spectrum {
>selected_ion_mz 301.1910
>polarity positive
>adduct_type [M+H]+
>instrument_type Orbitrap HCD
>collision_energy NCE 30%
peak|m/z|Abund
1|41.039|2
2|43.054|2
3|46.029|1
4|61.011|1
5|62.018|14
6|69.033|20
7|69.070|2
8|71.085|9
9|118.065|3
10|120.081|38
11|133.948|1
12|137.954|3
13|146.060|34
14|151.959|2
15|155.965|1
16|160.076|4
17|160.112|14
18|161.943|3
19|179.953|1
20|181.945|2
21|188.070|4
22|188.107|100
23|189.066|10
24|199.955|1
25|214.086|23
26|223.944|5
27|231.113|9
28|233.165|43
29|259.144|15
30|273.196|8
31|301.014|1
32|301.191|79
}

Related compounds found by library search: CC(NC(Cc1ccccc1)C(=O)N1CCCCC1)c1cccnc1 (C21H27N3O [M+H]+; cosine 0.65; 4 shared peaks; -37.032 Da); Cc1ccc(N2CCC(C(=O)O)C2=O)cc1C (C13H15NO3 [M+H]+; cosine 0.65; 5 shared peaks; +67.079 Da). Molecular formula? C18H24N2O2. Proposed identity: 1-CYCLOPROPANECARBONYL-N-(3-METHYLBUTYL)-2,3-DIHYDRO-1H-INDOLE-4-CARBOXAMIDE. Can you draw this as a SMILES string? CC(C)CCNC(=O)c1cccc2c1CCN2C(=O)C1CC1.
